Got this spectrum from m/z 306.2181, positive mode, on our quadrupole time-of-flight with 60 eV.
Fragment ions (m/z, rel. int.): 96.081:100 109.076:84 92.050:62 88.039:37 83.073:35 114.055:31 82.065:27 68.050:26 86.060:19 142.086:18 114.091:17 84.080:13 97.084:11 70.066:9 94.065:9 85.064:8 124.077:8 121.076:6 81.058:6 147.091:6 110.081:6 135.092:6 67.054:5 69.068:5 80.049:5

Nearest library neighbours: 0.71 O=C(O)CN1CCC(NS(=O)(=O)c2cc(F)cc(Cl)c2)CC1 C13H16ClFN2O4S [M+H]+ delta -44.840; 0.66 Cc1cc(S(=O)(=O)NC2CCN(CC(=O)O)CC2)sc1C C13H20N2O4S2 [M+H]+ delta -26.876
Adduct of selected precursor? [M+H]+
Top-ranked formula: C17H27N3O2
Assign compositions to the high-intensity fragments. 114.055 C5H8NO2+, 109.076 C6H9N2+, 96.081 C6H10N+, 92.050 C6H6N+, 88.039 C3H6NO2+, 83.073 C5H9N+, 82.065 C5H8N+, 68.050 C4H6N+
Which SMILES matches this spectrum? N1(CC(=O)OC(C)(C)C)CCC(Nc2cccc(C)n2)CC1
